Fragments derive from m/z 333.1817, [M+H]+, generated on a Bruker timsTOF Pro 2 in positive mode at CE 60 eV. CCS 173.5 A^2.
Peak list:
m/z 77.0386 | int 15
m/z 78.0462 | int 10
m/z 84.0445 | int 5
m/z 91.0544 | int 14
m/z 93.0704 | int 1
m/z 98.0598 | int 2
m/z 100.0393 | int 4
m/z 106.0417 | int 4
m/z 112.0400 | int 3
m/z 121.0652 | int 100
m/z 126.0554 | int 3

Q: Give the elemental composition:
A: C18H24N2O4
Q: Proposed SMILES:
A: COc1ccc(CCC(C)NC(=O)CCN2C(=O)CCC2=O)cc1
